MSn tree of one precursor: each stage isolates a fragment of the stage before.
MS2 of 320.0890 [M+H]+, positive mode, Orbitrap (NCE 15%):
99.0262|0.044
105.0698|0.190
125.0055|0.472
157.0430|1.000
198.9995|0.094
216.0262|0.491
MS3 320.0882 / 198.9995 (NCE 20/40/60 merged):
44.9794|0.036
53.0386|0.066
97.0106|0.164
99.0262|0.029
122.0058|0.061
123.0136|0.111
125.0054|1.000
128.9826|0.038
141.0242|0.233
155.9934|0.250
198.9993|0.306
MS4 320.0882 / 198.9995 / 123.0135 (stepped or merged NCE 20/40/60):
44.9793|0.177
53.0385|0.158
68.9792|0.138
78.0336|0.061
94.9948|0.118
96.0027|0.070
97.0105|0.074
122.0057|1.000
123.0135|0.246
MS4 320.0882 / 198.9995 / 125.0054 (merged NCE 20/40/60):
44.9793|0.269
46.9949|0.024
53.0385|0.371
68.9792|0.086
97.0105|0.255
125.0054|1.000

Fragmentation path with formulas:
C15H18N3OS2+, minus C8H11N gives C7H7N2OS2+, minus CH2NOS gives C6H5NS+
C15H18N3OS2+, minus C8H11N gives C7H7N2OS2+, minus CH2N2S gives C6H5OS+
1. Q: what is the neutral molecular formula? C15H17N3OS2
2. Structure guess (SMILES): Cc1cc(C(=O)NNC(=S)NC(C)c2ccccc2)cs1
3. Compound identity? 2-[(5-methyl-3-thienyl)carbonyl]-N-(1-phenylethyl)hydrazinecarbothioamide
